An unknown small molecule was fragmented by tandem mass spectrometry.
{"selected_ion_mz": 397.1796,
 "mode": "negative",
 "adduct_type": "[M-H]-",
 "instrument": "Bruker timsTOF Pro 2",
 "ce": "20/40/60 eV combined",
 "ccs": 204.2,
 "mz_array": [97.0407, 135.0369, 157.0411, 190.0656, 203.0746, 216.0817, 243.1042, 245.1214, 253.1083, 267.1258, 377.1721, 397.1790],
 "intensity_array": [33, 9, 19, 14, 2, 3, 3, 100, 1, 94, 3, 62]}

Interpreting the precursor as [M-H]- gives M = 397.1796 + 1.0073, i.e. 398.1869 Da.
93 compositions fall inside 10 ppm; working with C20H23FN6O2 (+0.6 ppm; RDBE 12).
Formulas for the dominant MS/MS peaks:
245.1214 C13H14FN4-, loss of C7H8N2O2
97.0407 C4H5N2O-, loss of C16H17FN4O
Substructures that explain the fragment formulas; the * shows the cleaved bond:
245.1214 *Nc1cc(-c2nnc3n2CCCCC3)ccc1F
97.0407 *Cc1nc(C)no1
The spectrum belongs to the C20H23FN6O2 compound Cc1noc(CCCC(=O)Nc2cc(-c3nnc4n3CCCCC4)ccc2F)n1.
